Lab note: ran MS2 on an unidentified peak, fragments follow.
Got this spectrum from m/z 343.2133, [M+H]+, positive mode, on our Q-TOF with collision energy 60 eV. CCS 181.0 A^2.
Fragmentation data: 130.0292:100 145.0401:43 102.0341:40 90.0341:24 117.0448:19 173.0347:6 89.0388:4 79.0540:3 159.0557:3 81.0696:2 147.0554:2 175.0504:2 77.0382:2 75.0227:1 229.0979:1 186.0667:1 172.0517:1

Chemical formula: C19H26N4O2. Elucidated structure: CC(C)Cn1nc(C(=O)N2CC(CN)CC2C)c2ccccc2c1=O.
